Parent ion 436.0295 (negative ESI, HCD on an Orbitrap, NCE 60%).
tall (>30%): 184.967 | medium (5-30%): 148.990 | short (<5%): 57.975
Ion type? [M-H]-. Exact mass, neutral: 437.0368. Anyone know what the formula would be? C19H17Cl2N3O3S. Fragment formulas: 184.967 C7H3Cl2N2-; 57.975 CNS-. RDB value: 12. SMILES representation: C1(=O)CC(C(=O)Nc2ccc(OCC)cc2)SC(Nc2ccc(Cl)c(Cl)c2)=N1.
